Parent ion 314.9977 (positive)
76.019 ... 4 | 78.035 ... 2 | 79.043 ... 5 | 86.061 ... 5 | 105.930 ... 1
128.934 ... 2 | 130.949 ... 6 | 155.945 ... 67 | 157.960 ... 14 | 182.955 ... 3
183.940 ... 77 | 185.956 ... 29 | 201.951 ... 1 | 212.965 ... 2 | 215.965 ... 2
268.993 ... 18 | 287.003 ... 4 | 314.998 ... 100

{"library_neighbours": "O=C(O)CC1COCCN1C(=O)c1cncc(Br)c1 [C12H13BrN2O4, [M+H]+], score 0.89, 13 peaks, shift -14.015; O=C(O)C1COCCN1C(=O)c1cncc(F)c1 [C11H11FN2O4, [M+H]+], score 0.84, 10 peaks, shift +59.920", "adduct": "[M+H]+", "formula": "C11H11BrN2O4", "smiles": "O=C(O)C1CN(C(=O)c2cncc(Br)c2)CCO1", "instrument": "Bruker timsTOF Pro 2", "collision_energy": "stepped 20/40/60 eV", "ccs": "225.1"}
